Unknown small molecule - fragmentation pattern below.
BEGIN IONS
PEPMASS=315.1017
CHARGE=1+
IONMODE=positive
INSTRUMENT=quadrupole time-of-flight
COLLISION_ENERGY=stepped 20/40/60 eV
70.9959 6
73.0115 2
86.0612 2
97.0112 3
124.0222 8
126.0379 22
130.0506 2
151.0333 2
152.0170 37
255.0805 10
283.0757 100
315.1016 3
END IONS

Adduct [M+H]+ -> M = 315.1017 - 1.0073 = 314.0944 Da
Candidates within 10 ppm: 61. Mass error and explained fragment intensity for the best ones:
C12H24FO2PS2 +1.5 ppm, 58%
C11H12F2N6O3 +1.7 ppm, 58%
C13H18N2O5S +2.5 ppm, 95%
C11H20F2N2O2S2 +3.2 ppm, 70%
In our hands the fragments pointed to C13H18N2O5S: +2.5 ppm, RDBE 6.
Main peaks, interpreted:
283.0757 C12H15N2O4S+, loss of methanol (CH4O)
255.0805 C11H15N2O3S+, loss of C2H4O2
152.0170 C7H6NOS+, loss of C6H13NO4
126.0379 C6H8NS+, loss of C7H11NO5
124.0222 C6H6NS+, loss of C7H13NO5
Product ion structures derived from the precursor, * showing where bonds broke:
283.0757 *C(C)c1nc(C)c(C(=O)N2CCOC(C(=O)O)C2)s1
152.0170 *C(=O)c1sc(C(*)C)nc1C
126.0379 *c1sc(C(*)C)nc1C
124.0222 *c1sc(C(*)C)nc1C
Our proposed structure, O1CCN(C(=O)c2sc(C(C)OC)nc2C)CC1C(=O)O, matches the formula C13H18N2O5S.
